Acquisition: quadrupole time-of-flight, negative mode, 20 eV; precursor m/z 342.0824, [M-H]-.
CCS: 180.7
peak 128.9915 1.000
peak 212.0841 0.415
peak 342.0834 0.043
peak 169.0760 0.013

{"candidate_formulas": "C16H14FN5OS (-1.8 ppm), C10H22ClN5O2S2 (-1.9 ppm), C18H15ClFN3O (+2.6 ppm), C12H16F3NO7 (+5.2 ppm); 83 CHNOPSFCl formulas within 10 ppm", "formula": "C18H15ClFN3O", "fragments": "212.0841 C12H10N3O-; 128.9915 C6H3ClF-", "smiles": "c1(F)ccc(Cl)cc1C(=O)NCCc1cnn(-c2ccccc2)c1"}
